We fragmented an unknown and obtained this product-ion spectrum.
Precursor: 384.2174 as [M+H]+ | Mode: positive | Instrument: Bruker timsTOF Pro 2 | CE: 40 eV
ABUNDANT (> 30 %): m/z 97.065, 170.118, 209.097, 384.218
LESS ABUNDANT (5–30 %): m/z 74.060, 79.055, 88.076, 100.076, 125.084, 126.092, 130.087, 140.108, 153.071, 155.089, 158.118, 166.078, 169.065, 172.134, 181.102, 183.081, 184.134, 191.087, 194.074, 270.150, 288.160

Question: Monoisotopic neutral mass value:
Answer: 383.2097
Question: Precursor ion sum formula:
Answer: C23H30NO4+
Question: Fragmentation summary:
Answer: 270.150 C17H20NO2+, 209.097 C15H13O+, 170.118 C9H16NO2+, 130.087 C6H12NO2+, 97.065 C6H9O+
Question: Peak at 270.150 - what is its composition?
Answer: C17H20NO2+
Question: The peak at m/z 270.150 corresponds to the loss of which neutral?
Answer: C6H10O2
Question: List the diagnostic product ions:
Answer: 100.076 = methylene-morpholinium
Question: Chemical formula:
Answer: C23H29NO4
Question: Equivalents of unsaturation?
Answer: 10
Question: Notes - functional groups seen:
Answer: alcohol, tertiary amine, benzene ring, morpholine
Question: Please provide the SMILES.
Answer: c1ccc(-c2ccc(OCC(O)CN3CCOC4(CCOCC4)C3)cc2)cc1
